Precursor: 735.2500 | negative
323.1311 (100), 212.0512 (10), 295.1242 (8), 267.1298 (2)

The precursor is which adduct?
[2M-H]-
So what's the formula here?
C19H17FN4O3
Interpreted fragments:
212.0512 C13H7FNO-
Canonical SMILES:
O=C(O)c1cn(C2CCCN(C(=O)c3ccc(F)c4ccccc34)C2)nn1
Which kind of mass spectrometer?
Bruker timsTOF Pro 2
Energy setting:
40 eV
CCS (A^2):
251.1
